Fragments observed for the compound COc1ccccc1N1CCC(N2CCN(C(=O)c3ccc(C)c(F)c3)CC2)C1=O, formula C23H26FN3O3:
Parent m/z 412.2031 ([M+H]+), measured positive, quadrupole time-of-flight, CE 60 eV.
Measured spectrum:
"83.0292","11"; "84.0682","3" <C4H8N2+>; "93.0574","3" <C6H7N+>;
"109.0452","84" <C7H6F+>; "120.0448","23" <C7H6NO+>; "121.0527","35" <C7H7NO+>;
"136.0763","26"; "137.0404","100" <C8H6FO+>; "180.0826","3" <C10H11FNO+>;
"206.0975","3" <C12H13FNO+>
CCS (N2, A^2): 207.6
